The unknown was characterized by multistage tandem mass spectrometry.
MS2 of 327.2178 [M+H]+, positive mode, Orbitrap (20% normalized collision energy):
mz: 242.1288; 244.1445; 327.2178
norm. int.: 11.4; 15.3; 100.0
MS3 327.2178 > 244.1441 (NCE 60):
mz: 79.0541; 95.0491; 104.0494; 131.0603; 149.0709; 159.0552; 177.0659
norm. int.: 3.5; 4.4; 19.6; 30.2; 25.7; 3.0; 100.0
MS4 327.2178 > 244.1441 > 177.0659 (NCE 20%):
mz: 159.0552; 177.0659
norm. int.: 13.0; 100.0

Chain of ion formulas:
C19H27N4O+ -(C5H9N)-> C14H18N3O+
{"formula": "C19H26N4O", "smiles": "Cc1ccn2cc(C(=O)N3CCC(N4CCCCC4)CC3)nc2c1"}
